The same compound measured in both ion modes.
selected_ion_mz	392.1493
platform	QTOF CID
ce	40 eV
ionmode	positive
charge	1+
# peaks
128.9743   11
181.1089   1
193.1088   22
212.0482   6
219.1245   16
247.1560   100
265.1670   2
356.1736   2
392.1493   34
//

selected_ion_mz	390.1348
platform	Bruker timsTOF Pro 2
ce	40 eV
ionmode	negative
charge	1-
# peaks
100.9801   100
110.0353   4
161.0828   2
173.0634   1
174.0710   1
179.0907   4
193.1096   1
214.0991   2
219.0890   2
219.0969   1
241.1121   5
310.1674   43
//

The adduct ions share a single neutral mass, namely 391.1420 from 392.1493 as [M+H]+, 391.1421 from 390.1348 as [M-H]-.
What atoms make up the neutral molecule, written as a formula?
C18H22ClN5O3
Which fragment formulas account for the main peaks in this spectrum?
from the [M-H]- precursor, 310.1674 C17H20N5O-, 100.9801 C4H2ClO-
Putative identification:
2-chloro-N-{1-[6-(morpholin-4-yl)pyrimidin-4-yl]piperidin-3-yl}furan-3-carboxamide
Identify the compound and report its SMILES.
c1(N2CCOCC2)cc(N2CCCC(NC(=O)c3ccoc3Cl)C2)ncn1
